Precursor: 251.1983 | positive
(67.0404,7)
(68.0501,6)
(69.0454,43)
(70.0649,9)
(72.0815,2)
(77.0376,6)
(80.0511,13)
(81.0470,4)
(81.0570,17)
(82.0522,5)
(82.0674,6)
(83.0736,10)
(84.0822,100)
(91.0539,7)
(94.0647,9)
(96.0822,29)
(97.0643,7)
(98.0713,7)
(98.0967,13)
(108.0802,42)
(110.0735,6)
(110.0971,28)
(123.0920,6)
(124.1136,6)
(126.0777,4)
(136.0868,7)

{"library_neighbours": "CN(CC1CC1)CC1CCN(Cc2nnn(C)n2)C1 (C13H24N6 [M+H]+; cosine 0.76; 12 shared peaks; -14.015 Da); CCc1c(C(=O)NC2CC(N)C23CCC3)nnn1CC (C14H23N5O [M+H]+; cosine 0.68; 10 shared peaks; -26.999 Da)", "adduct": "[M+H]+", "formula": "C12H22N6", "precursor_ion": "C12H23N6+", "fragments": "110.0971 C7H12N+, 108.0802 C7H10N+, 96.0822 C6H10N+, 84.0822 C5H10N+, 81.0570 C5H7N+", "name": "1-[(2-methyl-2H-1,2,3,4-tetrazol-5-yl)methyl]-4-(pyrrolidin-1-yl)piperidine", "smiles": "C1CC(N2CCCC2)CCN1Cc1nnn(C)n1", "instrument": "Bruker timsTOF Pro 2", "collision_energy": "60 eV", "ccs": "153.3"}
